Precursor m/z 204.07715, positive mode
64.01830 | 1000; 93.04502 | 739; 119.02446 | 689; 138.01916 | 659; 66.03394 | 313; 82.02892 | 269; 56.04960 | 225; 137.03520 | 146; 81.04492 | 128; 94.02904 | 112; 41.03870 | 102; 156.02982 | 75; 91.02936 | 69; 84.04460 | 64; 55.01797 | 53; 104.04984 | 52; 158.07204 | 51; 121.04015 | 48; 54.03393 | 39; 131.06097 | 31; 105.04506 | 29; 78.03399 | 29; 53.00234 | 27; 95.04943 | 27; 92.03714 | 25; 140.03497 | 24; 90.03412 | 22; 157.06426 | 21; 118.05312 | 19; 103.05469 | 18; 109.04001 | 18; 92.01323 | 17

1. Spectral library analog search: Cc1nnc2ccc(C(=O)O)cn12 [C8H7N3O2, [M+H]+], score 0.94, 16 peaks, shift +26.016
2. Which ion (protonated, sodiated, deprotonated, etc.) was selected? [M+H]+
3. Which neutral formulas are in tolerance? C10H9N3O2 (+2.0 ppm), C5H12F3N3S (-2.6 ppm), C7H10FN3O3 (-3.7 ppm), C7H13ClF3N (+5.0 ppm)
4. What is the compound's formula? C10H9N3O2
5. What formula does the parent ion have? C10H10N3O2+
6. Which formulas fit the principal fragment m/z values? 158.07204 C9H8N3+; 41.03870 C3H5+
7. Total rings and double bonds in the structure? 8
8. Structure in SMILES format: n1nc(C2CC2)n2cc(C(=O)O)ccc12
9. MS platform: Orbitrap ID-X
10. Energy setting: NCE 60%
